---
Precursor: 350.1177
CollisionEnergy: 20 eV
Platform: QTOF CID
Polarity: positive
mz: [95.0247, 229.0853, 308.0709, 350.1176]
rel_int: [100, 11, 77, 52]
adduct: [M+H]+
neutral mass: 349.1096
formula: C16H19N3O4S
groups: amide, benzene ring, pyrazole
smiles: CC(C)n1nccc1C(=O)N1CCOc2ccc(S(C)(=O)=O)cc21
